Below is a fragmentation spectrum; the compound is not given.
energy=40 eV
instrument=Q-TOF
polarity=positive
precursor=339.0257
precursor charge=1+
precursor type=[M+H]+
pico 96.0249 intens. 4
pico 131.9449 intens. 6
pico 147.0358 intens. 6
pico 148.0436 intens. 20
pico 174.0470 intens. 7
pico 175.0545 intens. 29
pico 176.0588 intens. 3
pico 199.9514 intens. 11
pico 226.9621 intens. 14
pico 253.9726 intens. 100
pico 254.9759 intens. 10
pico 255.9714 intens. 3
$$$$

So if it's [M+H]+, the molecule itself is 339.0257 - 1.0073 = 338.0184 Da.
The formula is C13H12BrFN4O (+1.7 ppm, RDBE 9).
Annotated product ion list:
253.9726 C9H6BrFN3+, loss of C4H7NO
174.0470 C9H5FN3+, loss of C4H8BrNO
147.0358 C8H4FN2+, loss of C5H9BrN2O
96.0249 C5H3FN+, loss of C8H10BrN3O
Likely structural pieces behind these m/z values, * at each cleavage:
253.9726 *Cn1cc(Br)c(-c2ccc(F)cn2)n1
174.0470 *Cn1cc(*)c(-c2ccc(F)cn2)n1
96.0249 *c1ccc(F)cn1
The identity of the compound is O=C(Cn1cc(Br)c(-c2ccc(F)cn2)n1)NC1CC1, formula C13H12BrFN4O.
